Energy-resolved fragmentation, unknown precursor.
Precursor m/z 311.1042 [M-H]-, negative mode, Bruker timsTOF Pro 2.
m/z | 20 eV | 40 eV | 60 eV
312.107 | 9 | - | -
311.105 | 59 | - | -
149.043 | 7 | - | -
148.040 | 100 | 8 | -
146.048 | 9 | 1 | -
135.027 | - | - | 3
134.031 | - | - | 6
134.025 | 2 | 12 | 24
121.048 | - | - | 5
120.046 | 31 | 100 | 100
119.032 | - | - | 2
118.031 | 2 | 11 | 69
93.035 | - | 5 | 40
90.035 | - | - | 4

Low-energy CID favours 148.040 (C8H6NO2-), whereas high-energy CID favours 120.046 (C7H6NO-).
{"fragments": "148.040 C8H6NO2-, 134.025 C7H4NO2-, 120.046 C7H6NO-, 118.031 C7H4NO-, 93.035 C6H5O-", "formula": "C17H16N2O4", "smiles": "COc1cccc(CNC(=O)Cn2c(=O)oc3ccccc32)c1"}
